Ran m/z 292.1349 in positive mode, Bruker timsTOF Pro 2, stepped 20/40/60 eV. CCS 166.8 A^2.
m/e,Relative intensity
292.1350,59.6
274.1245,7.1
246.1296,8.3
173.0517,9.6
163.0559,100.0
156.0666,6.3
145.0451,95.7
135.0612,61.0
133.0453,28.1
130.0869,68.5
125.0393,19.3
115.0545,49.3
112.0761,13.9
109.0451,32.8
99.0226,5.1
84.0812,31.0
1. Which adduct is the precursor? [M+H]+
2. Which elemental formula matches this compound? C16H18FNO3
3. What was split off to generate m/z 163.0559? C6H11NO2
4. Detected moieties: carboxylic acid; amide; benzene ring; pyrrolidine; aryl fluoride
5. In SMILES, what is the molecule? CC1(C(=O)O)CCN(C(=O)C2CC2c2cccc(F)c2)C1
6. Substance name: 1-[2-(3-fluorophenyl)cyclopropanecarbonyl]-3-methylpyrrolidine-3-carboxylic acid
